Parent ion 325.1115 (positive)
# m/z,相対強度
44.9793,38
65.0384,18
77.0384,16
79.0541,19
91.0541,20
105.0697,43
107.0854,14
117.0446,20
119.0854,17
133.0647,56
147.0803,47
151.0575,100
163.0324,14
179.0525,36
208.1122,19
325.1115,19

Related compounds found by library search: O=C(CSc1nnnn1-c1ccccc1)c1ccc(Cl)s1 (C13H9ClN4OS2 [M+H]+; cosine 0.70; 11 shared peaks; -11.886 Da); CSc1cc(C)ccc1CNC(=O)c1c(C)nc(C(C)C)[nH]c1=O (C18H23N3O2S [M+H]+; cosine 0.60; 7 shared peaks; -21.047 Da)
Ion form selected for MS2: [M+H]+
Possible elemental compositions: C17H16N4OS (-0.8 ppm), C11H21ClF4N2S (-2.4 ppm), C18H17N2O2P (+4.5 ppm), C14H23ClFO3P (-4.7 ppm), C10H18F5N2O2P (+5.0 ppm); 31 CHNOPSFCl formulas within 5 ppm
Suggest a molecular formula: C17H16N4OS
List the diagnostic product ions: 77.0384 = phenyl
Which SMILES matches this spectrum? c1(C(=O)CSc2nnnn2-c2ccccc2)cc(C)ccc1C
Instrument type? Orbitrap ID-X, MSn scans merged into one pseudo-MS2
Collision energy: stepped or merged NCE 20/30/40/60
